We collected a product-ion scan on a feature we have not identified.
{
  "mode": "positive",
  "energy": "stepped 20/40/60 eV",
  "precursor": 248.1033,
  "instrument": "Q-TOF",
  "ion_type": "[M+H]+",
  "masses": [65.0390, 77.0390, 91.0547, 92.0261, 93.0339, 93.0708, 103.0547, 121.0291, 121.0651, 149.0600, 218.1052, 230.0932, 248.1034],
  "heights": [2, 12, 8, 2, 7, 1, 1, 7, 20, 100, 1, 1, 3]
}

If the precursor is [M+H]+, then M = 248.1033 - 1.0073 = 247.0960 Da.
14 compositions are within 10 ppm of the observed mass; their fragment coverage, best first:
C12H13N3O3 +1.3 ppm, 100%
C7H14ClN7O +4.8 ppm, 99%
C7H13F4N3O2 +6.6 ppm, 78%
Anyone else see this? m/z 103.0547 fits C8H7+ from C12H13N3O3 but nothing from C7H14ClN7O.
Formula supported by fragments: C12H13N3O3, +1.3 ppm, RDBE 8.
Product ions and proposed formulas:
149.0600 C9H9O2+, loss of C3H5N3O
121.0651 C8H9O+, loss of C4H5N3O2
121.0291 C7H5O2+, loss of C5H9N3O
93.0339 C6H5O+, loss of C6H9N3O2
91.0547 C7H7+, loss of C5H7N3O3
77.0390 C6H5+, loss of C6H9N3O3; phenyl
Here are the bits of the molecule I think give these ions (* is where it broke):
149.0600 *C(=O)c1cccc(OCC)c1
121.0651 *c1cccc(OCC)c1
121.0291 *Oc1cccc(C(*)=O)c1
93.0339 *Oc1cccc(*)c1
Hence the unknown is CCOc1cccc(C(=O)Nc2nonc2C)c1, corresponding to C12H13N3O3.
